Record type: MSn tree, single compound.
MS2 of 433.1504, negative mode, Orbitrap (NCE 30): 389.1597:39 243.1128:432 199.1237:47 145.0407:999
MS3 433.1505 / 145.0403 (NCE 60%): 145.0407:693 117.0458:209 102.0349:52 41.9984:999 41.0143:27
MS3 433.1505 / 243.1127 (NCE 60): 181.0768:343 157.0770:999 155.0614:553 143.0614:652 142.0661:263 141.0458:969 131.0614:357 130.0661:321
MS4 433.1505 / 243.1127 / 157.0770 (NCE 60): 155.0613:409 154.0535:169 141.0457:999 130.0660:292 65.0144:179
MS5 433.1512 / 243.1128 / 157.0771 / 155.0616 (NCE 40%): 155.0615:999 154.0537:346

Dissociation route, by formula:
C23H21N4O5-, minus C15H16N2O4 gives C8H5N2O-
C23H21N4O5-, minus C9H6N2O3 gives C14H15N2O2-, minus C4H6O2 gives C10H9N2-, minus H2 gives C10H7N2-
Precursor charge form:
[M-H]-
Give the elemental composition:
C23H22N4O5
Based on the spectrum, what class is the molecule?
Organoheterocyclic compounds > Diazanaphthalenes > Benzodiazines
Structure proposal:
c1cccc2c1N1C(=O)C(C)(C)NC1C2(O)CC(C(=O)O)n1cnc2ccccc2c1=O
Identity:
Tryptoquivaline Q
